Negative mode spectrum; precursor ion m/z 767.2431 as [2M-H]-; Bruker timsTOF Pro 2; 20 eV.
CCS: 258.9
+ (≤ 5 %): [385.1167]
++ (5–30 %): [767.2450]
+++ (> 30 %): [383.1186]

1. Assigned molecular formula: C19H20N4O3S
2. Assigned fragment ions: 383.1186 C19H19N4O3S-
